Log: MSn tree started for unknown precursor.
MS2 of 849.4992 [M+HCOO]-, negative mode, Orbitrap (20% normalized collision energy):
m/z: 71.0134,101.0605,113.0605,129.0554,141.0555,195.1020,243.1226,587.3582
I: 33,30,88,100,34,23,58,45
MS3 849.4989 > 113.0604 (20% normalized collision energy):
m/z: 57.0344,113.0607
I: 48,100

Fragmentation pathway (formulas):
C46H73O14- -(C40H64O12)-> C6H9O2-
1. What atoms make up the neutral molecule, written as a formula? C45H72O12
2. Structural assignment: C1(CC(C)O)OC2(OC3CCC(CC)C=CC=CCC(C)C(O)C(C)(O)C(=O)C(C)C(O)C(C)C(=O)C(C)C(O)C(C)C=CC(=O)OC(C3C)C2C)C(=O)CC1C
3. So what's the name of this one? Oligomycin B
4. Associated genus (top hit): Streptomyces
